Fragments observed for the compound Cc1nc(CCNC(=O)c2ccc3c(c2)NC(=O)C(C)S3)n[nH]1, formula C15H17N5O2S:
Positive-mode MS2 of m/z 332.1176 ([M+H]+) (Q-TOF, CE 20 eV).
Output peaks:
>30%: 206.028, 332.118
5-30%: 110.072, 208.024, 314.107
Ion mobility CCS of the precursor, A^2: 185.6
